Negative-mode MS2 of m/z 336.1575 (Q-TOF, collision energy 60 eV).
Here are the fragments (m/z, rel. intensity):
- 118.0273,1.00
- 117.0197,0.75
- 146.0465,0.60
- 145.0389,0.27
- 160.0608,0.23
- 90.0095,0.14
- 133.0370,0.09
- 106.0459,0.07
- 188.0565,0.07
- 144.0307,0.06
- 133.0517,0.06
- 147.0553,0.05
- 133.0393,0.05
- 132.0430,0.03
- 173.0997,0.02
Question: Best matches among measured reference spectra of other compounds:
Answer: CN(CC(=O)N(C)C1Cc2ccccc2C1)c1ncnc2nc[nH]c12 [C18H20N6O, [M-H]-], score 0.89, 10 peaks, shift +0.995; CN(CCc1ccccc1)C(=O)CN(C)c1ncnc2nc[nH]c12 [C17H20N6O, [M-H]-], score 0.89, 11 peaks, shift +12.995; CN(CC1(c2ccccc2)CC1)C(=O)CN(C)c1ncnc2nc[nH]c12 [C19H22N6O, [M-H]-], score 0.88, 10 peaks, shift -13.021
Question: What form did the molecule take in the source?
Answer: [M-H]-
Question: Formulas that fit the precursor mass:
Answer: C17H19N7O (-1.0 ppm), C14H20FN7O2 (-4.4 ppm), C15H24N5O2P (-5.9 ppm), C9H23F4N7S (-7.1 ppm); 35 CHNOPSFCl formulas within 10 ppm
Question: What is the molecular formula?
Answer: C17H19N7O
Question: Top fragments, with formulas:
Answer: 188.0565 C8H6N5O-, 160.0608 C7H6N5-, 146.0465 C6H4N5-, 145.0389 C8H5N2O-, 144.0307 C6H2N5-, 133.0370 C5H3N5-, 118.0273 C7H4NO-, 117.0197 C5HN4-
Question: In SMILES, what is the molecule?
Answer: CN(CC(=O)N(Cc1ccccn1)C1CC1)c1ncnc2nc[nH]c12
Question: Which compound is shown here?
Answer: N-cyclopropyl-2-[methyl(7H-purin-6-yl)amino]-N-[(pyridin-2-yl)methyl]acetamide
